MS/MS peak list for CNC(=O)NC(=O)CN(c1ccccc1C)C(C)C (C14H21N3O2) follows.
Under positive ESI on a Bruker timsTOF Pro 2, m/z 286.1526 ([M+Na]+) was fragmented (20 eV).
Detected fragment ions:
large, 30-100%: 91.056, 162.127, 286.155
medium, 5-30%: 228.121
